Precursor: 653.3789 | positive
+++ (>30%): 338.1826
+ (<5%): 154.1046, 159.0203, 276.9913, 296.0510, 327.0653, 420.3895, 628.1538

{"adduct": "[2M+Na]+", "neutral_mass": "315.1947", "formula": "C18H25N3O2", "groups": "tertiary amine; pyridine; pyrrolidine; furan", "smiles": "Cc1ccoc1CN1CCC(Oc2ccnc(CN(C)C)c2)C1", "instrument": "Bruker timsTOF Pro 2", "collision_energy": "20/40/60 eV combined", "ccs": "279.6"}
